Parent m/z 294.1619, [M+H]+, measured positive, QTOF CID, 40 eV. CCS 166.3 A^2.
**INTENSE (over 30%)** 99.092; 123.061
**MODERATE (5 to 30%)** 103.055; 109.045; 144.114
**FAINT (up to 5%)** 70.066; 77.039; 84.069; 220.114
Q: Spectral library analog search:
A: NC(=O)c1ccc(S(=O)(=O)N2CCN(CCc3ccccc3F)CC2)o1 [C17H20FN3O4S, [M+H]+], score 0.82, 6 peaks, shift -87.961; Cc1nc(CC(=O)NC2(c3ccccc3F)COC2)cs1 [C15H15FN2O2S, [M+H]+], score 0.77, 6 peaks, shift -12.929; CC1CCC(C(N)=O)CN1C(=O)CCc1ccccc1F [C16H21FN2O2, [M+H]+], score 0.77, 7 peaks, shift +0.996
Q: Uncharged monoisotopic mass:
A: 293.1540
Q: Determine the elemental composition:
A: C15H20FN3O2
Q: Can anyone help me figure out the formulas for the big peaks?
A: 220.114 C13H15FNO+; 144.114 C6H14N3O+; 123.061 C8H8F+; 109.045 C7H6F+; 103.055 C8H7+; 99.092 C5H11N2+; 84.069 C4H8N2+; 70.066 C4H8N+
Q: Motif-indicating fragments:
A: 109.045 = fluorobenzyl
Q: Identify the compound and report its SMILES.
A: NC(=O)CN1CCN(C(=O)CCc2ccccc2F)CC1
